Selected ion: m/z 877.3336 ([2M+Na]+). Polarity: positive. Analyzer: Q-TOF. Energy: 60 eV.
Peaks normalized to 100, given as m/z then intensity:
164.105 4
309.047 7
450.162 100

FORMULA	C20H24F3N3O4
SMILES	O=C(NC1CCN(c2cccc(OC(F)(F)F)c2)C1=O)N1CCC(OCC2CC2)C1
NAME	3-(cyclopropylmethoxy)-N-{2-oxo-1-[3-(trifluoromethoxy)phenyl]pyrrolidin-3-yl}pyrrolidine-1-carboxamide
